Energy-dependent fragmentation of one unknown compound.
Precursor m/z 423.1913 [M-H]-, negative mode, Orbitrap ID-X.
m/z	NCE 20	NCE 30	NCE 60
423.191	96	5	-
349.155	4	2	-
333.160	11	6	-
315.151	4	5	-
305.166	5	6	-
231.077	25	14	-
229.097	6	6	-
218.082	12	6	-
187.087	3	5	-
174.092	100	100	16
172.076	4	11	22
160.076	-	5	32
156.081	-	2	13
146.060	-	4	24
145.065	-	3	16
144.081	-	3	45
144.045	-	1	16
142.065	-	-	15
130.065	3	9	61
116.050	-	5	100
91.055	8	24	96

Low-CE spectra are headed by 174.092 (C11H12NO-); high-CE spectra are headed by 116.050 (C8H6N-).
Write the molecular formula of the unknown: C24H28N2O5
Name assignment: benazepril
Give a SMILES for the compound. CCOC(=O)C(CCc1ccccc1)NC1CCc2ccccc2N(CC(=O)O)C1=O
